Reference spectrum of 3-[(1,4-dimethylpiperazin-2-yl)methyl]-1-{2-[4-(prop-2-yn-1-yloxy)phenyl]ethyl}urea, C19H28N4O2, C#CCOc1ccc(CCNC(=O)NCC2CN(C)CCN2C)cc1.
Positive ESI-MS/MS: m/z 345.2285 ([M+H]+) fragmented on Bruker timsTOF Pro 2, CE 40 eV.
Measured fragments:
Intense [> 30 %] at m/z 127.1237 [C7H15N2+], 170.1295 [C8H16N3O+].
Moderate [5–30 %] at m/z 82.0665 [C5H8N+], 84.0819 [C5H10N+], 112.1007 [C6H12N2+], 113.0718 [C5H9N2O+], 125.1084 [C7H13N2+], 144.1504 [C7H18N3+].
Faint [≤ 5 %] at m/z 70.0667 [C4H8N+], 96.0818 [C6H10N+].
